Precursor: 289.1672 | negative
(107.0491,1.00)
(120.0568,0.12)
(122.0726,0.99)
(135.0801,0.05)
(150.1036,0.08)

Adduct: [M-H]-
Candidate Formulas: C15H22N4O2 (+0.7 ppm), C14H26O6 (+5.3 ppm), C13H21F3N4 (+9.1 ppm); 13 CHNOPSFCl formulas within 10 ppm
Formula: C15H22N4O2
Smiles: C1CC2OC1CC2NC(=O)Nc1cc(C2CCC2)nn1C
Instrument: Bruker timsTOF Pro 2
Collision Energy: 60 eV
Ccs: 181.3
